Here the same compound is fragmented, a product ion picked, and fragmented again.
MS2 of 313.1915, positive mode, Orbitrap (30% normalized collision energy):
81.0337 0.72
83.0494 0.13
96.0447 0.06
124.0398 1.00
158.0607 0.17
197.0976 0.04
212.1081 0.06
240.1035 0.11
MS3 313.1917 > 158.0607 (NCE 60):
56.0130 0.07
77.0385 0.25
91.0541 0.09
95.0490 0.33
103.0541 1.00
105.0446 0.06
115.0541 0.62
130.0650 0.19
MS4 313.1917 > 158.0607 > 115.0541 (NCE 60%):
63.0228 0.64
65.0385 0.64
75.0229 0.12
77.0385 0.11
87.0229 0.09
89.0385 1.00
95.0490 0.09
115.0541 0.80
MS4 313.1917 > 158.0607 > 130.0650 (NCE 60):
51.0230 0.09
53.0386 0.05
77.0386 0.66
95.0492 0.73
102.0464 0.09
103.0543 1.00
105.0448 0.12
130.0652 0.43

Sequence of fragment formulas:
C19H25N2O2+ -(C9H17NO)-> C10H8NO+ -(CHNO)-> C9H7+
C19H25N2O2+ -(C9H17NO)-> C10H8NO+ -(CO)-> C9H8N+
1. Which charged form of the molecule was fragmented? [M+H]+
2. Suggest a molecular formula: C19H24N2O2
3. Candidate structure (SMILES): c1ccc2c(c1)CC(NC(=O)c1ccc(CN(CC)CC)o1)C2
